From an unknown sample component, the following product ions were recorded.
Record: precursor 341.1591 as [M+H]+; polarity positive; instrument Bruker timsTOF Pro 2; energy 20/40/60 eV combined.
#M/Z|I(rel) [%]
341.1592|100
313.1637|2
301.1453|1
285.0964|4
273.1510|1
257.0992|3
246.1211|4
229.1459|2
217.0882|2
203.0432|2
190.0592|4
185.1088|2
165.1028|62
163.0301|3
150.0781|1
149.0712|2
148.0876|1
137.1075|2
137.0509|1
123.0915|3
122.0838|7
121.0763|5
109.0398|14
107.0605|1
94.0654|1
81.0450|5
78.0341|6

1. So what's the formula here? C16H19F3N4O
2. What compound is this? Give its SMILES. Cn1nc(C(C)(C)C)cc1C(=O)N(CC(F)(F)F)c1ccccn1
